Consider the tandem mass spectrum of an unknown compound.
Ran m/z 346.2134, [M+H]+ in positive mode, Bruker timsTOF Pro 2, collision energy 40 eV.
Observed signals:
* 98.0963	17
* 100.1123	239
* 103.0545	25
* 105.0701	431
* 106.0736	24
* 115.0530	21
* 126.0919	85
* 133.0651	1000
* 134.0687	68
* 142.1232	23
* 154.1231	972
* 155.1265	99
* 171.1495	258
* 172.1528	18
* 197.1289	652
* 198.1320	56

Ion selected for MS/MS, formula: C19H28N3O3+
Annotated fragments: 197.1289 C10H17N2O2+; 171.1495 C9H19N2O+; 154.1231 C9H16NO+; 133.0651 C9H9O+; 105.0701 C8H9+
Determine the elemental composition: C19H27N3O3
Functional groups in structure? amide; urea; benzene ring
Annotated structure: O=C(NCCC(=O)N1CCCCCC1)NC1CCOc2ccccc21
